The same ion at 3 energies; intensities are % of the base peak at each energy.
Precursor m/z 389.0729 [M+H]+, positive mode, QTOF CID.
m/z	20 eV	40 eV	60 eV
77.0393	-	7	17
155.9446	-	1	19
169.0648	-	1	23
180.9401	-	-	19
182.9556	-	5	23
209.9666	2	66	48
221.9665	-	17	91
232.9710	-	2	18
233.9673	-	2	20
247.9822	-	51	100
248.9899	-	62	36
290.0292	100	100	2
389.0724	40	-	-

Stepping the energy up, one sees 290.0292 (C13H13BrN3+) lose its lead to 247.9822 (C10H7BrN3+).
{"fragments": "290.0292 C13H13BrN3+, 247.9822 C10H7BrN3+, 233.9673 C9H5BrN3+, 232.9710 C10H6BrN2+, 221.9665 C8H5BrN3+, 209.9666 C7H5BrN3+, 182.9556 C6H4BrN2+, 180.9401 C6H2BrN2+", "formula": "C16H17BrN6O", "smiles": "Cn1c(C2C(C3CC3)CCN2c2ncc(Br)cc2C#N)n[nH]c1=O"}
